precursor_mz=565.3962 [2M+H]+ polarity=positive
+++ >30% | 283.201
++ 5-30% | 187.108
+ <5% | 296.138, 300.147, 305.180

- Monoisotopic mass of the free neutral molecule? 282.1943
- Elemental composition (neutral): C15H26N2O3
- Which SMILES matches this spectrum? CC1CCCCC1OCCNC(=O)C1CCC(=O)NC1
- Instrument: Bruker timsTOF Pro 2
- Collision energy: 20 eV
- Collision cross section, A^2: 247.9
